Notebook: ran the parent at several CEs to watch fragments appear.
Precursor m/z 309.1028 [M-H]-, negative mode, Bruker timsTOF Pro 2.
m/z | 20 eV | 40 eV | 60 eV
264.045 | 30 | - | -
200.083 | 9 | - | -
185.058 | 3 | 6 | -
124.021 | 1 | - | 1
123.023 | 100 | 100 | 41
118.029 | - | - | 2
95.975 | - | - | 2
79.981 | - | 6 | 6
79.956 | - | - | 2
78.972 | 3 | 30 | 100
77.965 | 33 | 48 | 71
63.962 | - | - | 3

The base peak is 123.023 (C2H7N2O2S-) when the collision energy is low and 78.972 (HNO2S-) when it is high.
1. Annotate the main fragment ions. 264.045 C11H10N3O3S-; 123.023 C2H7N2O2S-; 78.972 HNO2S-; 77.965 NO2S-
2. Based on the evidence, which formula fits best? C13H18N4O3S
3. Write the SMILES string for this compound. COc1ccc(-c2c[nH]c(CNS(=O)(=O)N(C)C)n2)cc1
